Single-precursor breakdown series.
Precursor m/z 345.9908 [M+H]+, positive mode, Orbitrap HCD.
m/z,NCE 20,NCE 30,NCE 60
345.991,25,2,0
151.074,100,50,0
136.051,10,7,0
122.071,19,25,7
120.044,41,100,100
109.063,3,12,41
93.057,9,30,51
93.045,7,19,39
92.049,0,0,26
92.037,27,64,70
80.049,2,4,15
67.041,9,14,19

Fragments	151.074 C7H9N3O+; 122.071 C6H8N3+; 109.063 C5H7N3+; 93.045 C5H5N2+; 92.037 C5H4N2+; 67.041 C4H5N+
Formula	C13H10Cl3N3O2
Smiles	O=C(COc1c(Cl)cc(Cl)cc1Cl)NN=Cc1ccc[nH]1
